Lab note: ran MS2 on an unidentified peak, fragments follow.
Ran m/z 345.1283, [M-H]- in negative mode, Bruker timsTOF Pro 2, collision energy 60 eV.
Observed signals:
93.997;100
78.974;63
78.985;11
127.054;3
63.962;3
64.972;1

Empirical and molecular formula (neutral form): C18H22N2O3S
What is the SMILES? CS(=O)(=O)NCC1CCCCN1C(=O)c1ccc2ccccc2c1
